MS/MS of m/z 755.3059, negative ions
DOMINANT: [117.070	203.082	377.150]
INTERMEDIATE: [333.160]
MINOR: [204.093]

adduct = [2M-H]-
neutral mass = 378.1580
formula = C22H22N2O4
precursor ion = C44H43N4O8-
rdbe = 13
smiles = O=C(O)C1CN(C(=O)c2cccc(N3CCCC3=O)c2)CC1c1ccccc1
instrument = Bruker timsTOF Pro 2
collision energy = 60 eV
ccs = 275.7
